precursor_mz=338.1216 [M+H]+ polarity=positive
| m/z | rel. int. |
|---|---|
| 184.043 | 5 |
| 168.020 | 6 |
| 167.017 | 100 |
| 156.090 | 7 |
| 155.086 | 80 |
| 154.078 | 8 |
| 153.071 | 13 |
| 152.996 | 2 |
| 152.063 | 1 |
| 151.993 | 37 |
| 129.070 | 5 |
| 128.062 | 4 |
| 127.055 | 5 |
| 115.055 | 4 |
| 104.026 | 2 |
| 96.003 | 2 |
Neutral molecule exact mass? 337.1136. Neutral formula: C20H19NO2S. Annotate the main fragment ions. 167.017 C8H7O2S+; 155.086 C12H11+; 154.078 C12H10+; 153.071 C12H9+; 151.993 C7H4O2S+. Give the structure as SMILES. CC(NC(=O)c1ccccc1S(C)=O)c1ccc2ccccc2c1. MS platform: Bruker timsTOF Pro 2. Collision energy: stepped 20/40/60 eV. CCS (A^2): 182.6.
